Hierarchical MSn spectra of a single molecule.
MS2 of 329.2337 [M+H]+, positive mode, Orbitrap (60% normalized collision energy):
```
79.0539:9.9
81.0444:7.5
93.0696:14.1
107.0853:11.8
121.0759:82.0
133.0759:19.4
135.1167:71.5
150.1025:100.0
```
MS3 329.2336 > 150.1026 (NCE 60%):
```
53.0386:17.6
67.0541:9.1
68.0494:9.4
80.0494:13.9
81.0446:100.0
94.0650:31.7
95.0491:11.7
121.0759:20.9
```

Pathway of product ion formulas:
C19H29N4O+ -(C11H17NO)-> C8H12N3+
Question: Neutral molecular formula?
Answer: C19H28N4O
Question: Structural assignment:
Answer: O=C(CN1CCCC1c1ccn[nH]1)NC1C2CC3CC(C2)CC1C3
